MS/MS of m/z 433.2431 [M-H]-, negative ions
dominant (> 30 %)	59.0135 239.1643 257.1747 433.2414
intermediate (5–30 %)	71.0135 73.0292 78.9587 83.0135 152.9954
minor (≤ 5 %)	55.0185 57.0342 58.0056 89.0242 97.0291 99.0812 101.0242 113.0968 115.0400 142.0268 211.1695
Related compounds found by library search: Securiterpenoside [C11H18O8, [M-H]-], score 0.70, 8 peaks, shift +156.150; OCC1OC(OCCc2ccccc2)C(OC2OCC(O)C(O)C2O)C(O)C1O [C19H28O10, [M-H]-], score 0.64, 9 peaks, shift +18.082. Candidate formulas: C15H31FN10O4 (-2.3 ppm), C21H38O9 (-2.8 ppm), C19H37F3O7 (+2.9 ppm), C13H30F4N10O2 (+3.3 ppm), C18H33ClF2N8 (+4.4 ppm); 42 CHNOPSFCl formulas within 5 ppm. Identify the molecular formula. C21H38O9. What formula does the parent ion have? C21H37O9-. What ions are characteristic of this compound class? 59.0135 = acetate or sugar cross-ring ion. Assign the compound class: Fatty acyl glycosides. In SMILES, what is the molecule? COCC1OC(OC(CCCCCC(C)=O)CCCCCC(=O)O)C(O)C(O)C1O. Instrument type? Orbitrap ID-X. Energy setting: stepped or merged NCE 20/45/60.
